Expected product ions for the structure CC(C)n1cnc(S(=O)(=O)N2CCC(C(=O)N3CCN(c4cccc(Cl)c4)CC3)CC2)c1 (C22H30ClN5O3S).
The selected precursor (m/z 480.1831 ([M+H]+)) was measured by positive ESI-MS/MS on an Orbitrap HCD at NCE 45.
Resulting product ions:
256.1114 (999), 202.0645 (749), 284.1067 (310), 159.0586 (247), 191.0484 (244), 82.0650 (210), 157.0431 (188), 197.0839 (186), 141.0479 (108), 110.0599 (80), 190.0644 (72), 214.0644 (68)
